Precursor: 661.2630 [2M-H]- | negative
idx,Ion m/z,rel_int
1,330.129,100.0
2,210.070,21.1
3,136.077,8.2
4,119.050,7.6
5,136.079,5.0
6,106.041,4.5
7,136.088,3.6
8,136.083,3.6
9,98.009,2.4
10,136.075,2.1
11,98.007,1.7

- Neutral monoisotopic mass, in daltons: 331.1354
- Composition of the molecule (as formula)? C17H21N3O2S
- Write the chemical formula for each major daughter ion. 210.070 C9H12N3OS-; 136.077 C8H10NO-; 119.050 C8H7O-
- Please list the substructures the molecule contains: phenol, urea, benzene ring, thiazole
- Canonical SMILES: Cc1csc(C(NC(=O)NCCc2ccc(O)cc2)C2CC2)n1
- MS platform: Bruker timsTOF Pro 2
- Which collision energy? 20/40/60 eV combined
- Collision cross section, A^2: 247.1
